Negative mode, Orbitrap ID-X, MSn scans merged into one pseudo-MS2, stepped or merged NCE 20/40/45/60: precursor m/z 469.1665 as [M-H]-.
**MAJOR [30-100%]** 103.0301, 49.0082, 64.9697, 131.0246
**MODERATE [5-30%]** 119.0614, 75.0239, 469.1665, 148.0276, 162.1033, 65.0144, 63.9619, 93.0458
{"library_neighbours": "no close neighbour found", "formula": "C22H26N6O4S", "smiles": "O=C(C1CCN(S(=O)(=O)c2ccc(-c3ccn[nH]3)o2)CC1)N1CCN(c2ccccn2)CC1", "name": "1-(1-{[5-(1H-PYRAZOL-5-YL)FURAN-2-YL]SULFONYL}PIPERIDINE-4-CARBONYL)-4-(PYRIDIN-2-YL)PIPERAZINE"}
